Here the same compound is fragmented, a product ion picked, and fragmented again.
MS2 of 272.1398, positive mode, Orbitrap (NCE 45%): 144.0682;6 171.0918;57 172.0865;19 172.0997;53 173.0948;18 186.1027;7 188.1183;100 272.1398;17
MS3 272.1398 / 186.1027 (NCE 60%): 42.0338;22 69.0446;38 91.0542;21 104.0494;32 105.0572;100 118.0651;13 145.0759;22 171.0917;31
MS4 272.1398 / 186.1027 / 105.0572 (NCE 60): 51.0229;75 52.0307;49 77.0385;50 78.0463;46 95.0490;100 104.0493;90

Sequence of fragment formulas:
C15H18N3O2+, minus C4H6O2 gives C11H12N3+
1. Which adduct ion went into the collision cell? [M+H]+
2. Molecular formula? C15H17N3O2
3. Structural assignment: CC(NC(=O)C1(O)CC1)c1ccc(-n2ccnc2)cc1
